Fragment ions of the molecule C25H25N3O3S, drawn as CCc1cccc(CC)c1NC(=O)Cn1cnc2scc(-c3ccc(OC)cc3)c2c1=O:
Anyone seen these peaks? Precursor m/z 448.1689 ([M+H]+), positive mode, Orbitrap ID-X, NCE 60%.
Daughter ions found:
> 197.0709 22
> 198.0248 11 C11H6N2S+
> 201.0370 10
> 216.0479 20
> 226.0199 81 C12H6N2OS+
> 228.0477 19
> 241.0434 100 C13H9N2OS+
> 243.0590 28 C13H11N2OS+
> 244.0426 9
> 256.0306 17
> 259.0542 20
> 271.0542 80
